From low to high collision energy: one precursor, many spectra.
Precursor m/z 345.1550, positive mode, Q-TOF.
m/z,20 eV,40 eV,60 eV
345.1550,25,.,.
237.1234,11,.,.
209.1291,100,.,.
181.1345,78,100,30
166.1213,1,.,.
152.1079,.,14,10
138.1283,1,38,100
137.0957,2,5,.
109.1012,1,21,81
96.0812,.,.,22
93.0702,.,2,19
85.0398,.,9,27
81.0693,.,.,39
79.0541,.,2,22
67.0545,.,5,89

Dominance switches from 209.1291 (C11H17N2O2+) to 138.1283 (C9H16N+) across the collision energy range.
What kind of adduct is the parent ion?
[M+H]+
Formula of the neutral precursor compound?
C17H20N4O4
Identify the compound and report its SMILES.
O=C1NC2(CCCCCCC2)C(=O)N1Cc1nc(-c2ccoc2)no1
Putative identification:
3-{[3-(furan-3-yl)-1,2,4-oxadiazol-5-yl]methyl}-1,3-diazaspiro[4.7]dodecane-2,4-dione
